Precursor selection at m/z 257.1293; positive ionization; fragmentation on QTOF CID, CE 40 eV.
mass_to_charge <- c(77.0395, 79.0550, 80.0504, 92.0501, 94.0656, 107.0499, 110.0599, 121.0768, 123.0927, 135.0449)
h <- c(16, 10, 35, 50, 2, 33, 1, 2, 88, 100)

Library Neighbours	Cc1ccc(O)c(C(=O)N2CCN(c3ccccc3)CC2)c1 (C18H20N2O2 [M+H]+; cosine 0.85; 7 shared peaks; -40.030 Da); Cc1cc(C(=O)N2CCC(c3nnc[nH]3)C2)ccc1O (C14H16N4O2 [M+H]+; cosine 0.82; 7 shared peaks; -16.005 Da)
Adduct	[M+H]+
Formula	C15H16N2O2
Fragments	135.0449 C8H7O2+, 123.0927 C7H11N2+, 107.0499 C7H7O+, 92.0501 C6H6N+, 80.0504 C5H6N+, 79.0550 C6H7+, 77.0395 C6H5+
Smiles	Cc1ccc(O)c(C(=O)N(C)Cc2ccccn2)c1
